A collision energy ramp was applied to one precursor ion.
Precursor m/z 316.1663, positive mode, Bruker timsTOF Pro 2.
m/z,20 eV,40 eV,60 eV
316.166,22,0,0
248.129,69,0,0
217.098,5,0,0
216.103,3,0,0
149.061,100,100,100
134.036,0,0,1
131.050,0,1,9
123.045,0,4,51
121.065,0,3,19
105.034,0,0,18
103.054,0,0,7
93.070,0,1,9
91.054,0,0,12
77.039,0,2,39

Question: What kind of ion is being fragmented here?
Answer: [M+H]+
Question: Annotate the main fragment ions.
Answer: 248.129 C14H18NO3+; 149.061 C9H9O2+; 123.045 C7H7O2+; 121.065 C8H9O+; 105.034 C7H5O+; 91.054 C7H7+; 77.039 C6H5+
Question: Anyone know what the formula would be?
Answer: C17H21N3O3
Question: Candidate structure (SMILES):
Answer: COC1CC(c2ncc[nH]2)N(Cc2ccc3c(c2)OCCO3)C1
